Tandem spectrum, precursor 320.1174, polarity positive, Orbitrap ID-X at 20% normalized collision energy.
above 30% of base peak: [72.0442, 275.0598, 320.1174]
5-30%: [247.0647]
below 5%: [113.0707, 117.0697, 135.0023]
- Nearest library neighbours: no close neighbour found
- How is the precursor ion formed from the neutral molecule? [M+H]+
- Deduce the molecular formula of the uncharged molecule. C14H17N5O2S
- Major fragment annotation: 275.0598 C12H11N4O2S+, 247.0647 C11H11N4OS+, 72.0442 C3H6NO+
- Structural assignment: CN(C)C(=O)N1CCN(C(=O)c2ncnc3ccsc23)CC1
